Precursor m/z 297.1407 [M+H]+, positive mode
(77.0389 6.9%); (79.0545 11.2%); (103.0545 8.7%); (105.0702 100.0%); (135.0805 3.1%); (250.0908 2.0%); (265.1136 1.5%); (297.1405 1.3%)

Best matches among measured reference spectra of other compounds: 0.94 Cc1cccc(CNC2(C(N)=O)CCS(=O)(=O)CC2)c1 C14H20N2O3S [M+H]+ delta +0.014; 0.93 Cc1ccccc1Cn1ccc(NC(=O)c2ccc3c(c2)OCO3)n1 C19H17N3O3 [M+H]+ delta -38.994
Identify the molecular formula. C18H17FN2O
Proposed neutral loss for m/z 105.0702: C10H9FN2O
Structure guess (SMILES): COCc1cccc(CNc2ccnc3c(F)cccc23)c1
Which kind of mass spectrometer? Bruker timsTOF Pro 2
Energy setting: 40 eV
Collision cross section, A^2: 172.6
